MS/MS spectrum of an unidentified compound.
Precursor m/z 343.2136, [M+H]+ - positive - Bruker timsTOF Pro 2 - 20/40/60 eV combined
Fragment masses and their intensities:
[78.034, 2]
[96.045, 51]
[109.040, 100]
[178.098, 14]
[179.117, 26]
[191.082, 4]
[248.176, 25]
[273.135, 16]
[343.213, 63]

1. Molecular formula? C19H26N4O2
2. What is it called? 3-({1-[5-methyl-1-(pentan-3-yl)-1H-pyrazole-4-carbonyl]pyrrolidin-3-yl}oxy)pyridine
3. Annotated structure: CCC(CC)n1ncc(C(=O)N2CCC(Oc3cccnc3)C2)c1C
